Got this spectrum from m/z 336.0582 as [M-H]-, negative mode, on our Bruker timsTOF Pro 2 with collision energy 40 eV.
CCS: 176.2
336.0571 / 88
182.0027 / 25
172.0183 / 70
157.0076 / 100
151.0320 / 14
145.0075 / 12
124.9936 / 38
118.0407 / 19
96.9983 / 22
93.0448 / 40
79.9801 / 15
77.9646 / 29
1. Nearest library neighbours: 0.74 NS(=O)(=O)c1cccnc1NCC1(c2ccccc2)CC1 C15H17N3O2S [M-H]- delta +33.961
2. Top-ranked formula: C15H16ClN3O2S
3. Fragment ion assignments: 172.0183 C5H6N3O2S-, 157.0076 C5H5N2O2S-, 96.9983 C4H3NS-, 93.0448 C5H5N2-, 77.9646 NO2S-
4. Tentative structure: NS(=O)(=O)c1cccnc1NCC1(c2ccc(Cl)cc2)CC1
5. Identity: 2-({[1-(4-chlorophenyl)cyclopropyl]methyl}amino)pyridine-3-sulfonamide
